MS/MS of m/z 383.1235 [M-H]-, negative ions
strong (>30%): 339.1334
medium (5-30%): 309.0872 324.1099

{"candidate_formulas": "C13H22F6N2O2S (+0.4 ppm), C14H21N6O5P (-0.9 ppm), C12H24N4O8S (-1.8 ppm), C20H20N2O6 (-3.5 ppm), C12H22ClFN6O5 (-4.3 ppm); 68 CHNOPSFCl formulas within 5 ppm", "formula": "C20H20N2O6", "fragments": "339.1334 C19H19N2O4-, 324.1099 C18H16N2O4-, 309.0872 C17H13N2O4-", "smiles": "COc1cc2cc(C(=O)NC(C(=O)O)c3ccccc3)[nH]c2c(OC)c1OC", "instrument": "Orbitrap ID-X", "collision_energy": "15% (normalized)"}
